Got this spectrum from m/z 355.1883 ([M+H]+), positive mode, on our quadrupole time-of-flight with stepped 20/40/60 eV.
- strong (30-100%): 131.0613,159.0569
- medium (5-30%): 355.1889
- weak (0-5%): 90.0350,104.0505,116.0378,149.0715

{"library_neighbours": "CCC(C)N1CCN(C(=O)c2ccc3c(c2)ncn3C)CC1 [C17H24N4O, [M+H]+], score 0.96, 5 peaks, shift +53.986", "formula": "C18H22N6O2", "precursor_ion": "C18H23N6O2+", "rdbe": "11", "smiles": "CCn1c(C2CCN(C(=O)c3ccc4c(c3)ncn4C)CC2)n[nH]c1=O"}
